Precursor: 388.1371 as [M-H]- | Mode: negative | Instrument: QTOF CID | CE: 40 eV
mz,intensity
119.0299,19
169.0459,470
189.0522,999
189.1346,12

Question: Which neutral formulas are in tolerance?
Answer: C21H21F2NO4 (+1.3 ppm), C15H30F2NO2PS2 (+5.2 ppm), C20H23NO7 (-7.9 ppm); 106 CHNOPSFCl formulas within 10 ppm
Question: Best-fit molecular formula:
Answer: C21H21F2NO4
Question: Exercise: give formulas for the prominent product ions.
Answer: 189.0522 C12H7F2-, 169.0459 C12H6F-
Question: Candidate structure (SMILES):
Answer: O=C(O)CCN(C(=O)c1ccc(-c2ccc(F)cc2)cc1F)C1CCOCC1
